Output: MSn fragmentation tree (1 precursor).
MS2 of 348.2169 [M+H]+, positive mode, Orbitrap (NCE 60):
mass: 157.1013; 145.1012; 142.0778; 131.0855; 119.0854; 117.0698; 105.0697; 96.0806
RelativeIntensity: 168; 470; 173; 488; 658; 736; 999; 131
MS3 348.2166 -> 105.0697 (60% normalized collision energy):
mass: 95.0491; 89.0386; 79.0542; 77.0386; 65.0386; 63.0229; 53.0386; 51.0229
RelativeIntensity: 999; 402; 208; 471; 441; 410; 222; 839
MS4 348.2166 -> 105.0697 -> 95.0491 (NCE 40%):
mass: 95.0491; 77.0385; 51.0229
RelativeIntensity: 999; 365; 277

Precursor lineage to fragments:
C20H30NO4+ -(C12H21NO4)-> C8H9+
FORMULA	C20H29NO4
SMILES	COCC1(O)CCN(C(=O)C2(c3ccc(C)cc3)CCOCC2)CC1
